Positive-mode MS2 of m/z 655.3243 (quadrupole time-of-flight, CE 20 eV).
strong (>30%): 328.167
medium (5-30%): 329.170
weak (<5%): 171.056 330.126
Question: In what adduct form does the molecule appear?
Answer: [2M+H]+
Question: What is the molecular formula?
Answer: C18H21N3O3
Question: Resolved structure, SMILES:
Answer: O=C(O)CCC1CCCN(C(=O)c2ccc(-n3cccn3)cc2)C1
